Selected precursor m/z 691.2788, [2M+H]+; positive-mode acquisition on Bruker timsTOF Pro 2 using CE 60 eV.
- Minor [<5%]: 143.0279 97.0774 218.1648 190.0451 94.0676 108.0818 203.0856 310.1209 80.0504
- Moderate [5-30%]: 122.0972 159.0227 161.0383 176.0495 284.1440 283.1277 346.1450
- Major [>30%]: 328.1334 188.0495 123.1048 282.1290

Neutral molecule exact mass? 345.1358. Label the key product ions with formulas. 143.0279 C5H7N2OS+, 123.1048 C8H13N+, 122.0972 C8H12N+. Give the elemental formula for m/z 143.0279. C5H7N2OS+. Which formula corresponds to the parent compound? C14H23N3O5S. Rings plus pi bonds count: 5. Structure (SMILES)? CCn1cnc(S(=O)(=O)N2CCC(O)(C(C)(C)C(=O)O)CC2)c1.
